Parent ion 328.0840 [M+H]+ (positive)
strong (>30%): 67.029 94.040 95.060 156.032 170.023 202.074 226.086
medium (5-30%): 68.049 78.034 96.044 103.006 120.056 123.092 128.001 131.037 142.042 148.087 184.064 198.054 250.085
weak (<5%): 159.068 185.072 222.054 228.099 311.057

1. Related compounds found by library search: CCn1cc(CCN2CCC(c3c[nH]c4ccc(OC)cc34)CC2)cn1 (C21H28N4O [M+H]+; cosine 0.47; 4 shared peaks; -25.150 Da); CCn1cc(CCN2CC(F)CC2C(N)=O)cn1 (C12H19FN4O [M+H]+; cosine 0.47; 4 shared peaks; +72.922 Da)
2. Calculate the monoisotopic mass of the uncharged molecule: 327.0766
3. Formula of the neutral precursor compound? C12H15Cl2N7
4. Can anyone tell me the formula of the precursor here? C12H16Cl2N7+
5. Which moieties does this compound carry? pyrimidine; aryl chloride
6. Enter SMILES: Clc1cc(Nc2nc(Cl)cc(N(CC)CC)n2)nc(N)n1
7. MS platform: Orbitrap ID-X
8. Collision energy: 60% (normalized)
